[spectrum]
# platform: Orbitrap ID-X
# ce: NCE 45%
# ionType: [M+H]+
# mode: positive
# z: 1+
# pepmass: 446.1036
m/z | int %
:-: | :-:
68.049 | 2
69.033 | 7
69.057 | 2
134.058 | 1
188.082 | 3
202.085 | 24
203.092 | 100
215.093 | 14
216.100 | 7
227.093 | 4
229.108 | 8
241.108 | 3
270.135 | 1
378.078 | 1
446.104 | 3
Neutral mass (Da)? 445.0975. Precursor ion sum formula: C20H21ClN5O3S+. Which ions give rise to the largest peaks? 241.108 C13H13N4O+; 229.108 C12H13N4O+; 227.093 C12H11N4O+; 215.093 C11H11N4O+; 203.092 C10H11N4O+. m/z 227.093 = C12H11N4O+. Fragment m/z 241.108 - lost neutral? C7H8ClNO2S. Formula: C20H20ClN5O3S. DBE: 13. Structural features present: sulfonamide, benzene ring, pyridine, piperazine, aryl chloride. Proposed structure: O=S(=O)(c1cccc(Cl)c1)N1CCN(c2ccc(-c3noc(C4CC4)n3)cn2)CC1.
